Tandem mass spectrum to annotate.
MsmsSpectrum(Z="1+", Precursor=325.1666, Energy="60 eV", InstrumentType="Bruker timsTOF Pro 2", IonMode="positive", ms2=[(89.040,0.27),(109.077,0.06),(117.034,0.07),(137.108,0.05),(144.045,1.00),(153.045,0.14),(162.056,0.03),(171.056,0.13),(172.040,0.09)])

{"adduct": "[M+H]+", "formula": "C18H20N4O2", "groups": "amide; benzene ring; pyridine; pyrazole", "smiles": "Cc1cc(C)n(CCCNC(=O)c2cc3ccccc3c(=O)[nH]2)n1"}
